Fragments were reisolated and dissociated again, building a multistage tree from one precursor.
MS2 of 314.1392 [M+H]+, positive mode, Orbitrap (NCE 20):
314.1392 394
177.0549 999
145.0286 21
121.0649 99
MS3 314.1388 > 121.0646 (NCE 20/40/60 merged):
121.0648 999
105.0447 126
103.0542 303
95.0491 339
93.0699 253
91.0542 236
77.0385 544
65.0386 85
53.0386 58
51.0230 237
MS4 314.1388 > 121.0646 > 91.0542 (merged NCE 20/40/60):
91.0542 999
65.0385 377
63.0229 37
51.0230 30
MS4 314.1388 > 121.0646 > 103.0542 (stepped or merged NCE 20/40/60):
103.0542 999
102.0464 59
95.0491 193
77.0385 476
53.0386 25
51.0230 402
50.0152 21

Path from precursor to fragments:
C18H20NO4+ -(C10H11NO3)-> C8H9O+ -(CH2O)-> C7H7+
C18H20NO4+ -(C10H11NO3)-> C8H9O+ -(H2O)-> C8H7+
Write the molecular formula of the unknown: C18H19NO4. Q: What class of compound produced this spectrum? Phenols / Methoxyphenols. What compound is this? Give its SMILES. Oc1ccc(CCNC(=O)C=Cc2ccc(O)c(OC)c2)cc1. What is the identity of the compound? N-trans-Feruloyltyramine.
